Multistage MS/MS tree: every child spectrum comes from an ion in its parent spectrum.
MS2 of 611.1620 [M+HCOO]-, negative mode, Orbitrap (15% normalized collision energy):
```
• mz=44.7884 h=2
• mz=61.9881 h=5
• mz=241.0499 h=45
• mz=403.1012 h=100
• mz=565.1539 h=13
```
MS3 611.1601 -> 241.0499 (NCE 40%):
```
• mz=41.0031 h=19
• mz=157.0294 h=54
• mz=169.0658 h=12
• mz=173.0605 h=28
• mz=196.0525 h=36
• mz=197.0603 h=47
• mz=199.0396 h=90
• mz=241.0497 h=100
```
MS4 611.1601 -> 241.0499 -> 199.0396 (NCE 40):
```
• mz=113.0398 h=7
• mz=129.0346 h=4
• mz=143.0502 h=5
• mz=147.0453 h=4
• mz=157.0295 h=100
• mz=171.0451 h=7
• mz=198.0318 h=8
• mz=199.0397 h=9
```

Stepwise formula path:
C27H31O16- -(C13H22O12)-> C14H9O4- -(C2H2O)-> C12H7O3-
{"formula": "C26H30O14", "class": "Phenylpropanoids and polyketides / 2-arylbenzofuran flavonoids", "np_class": "Shikimates and Phenylpropanoids; Isoflavonoids; 2-arylbenzofurans", "smiles": "C1(O)C(CO)OC(Oc2ccc3cc(-c4cc(O)cc(OC5OC(CO)C(O)C(O)C5O)c4)oc3c2)C(O)C1O", "name": "Mulberroside F", "main_family": "Moraceae"}
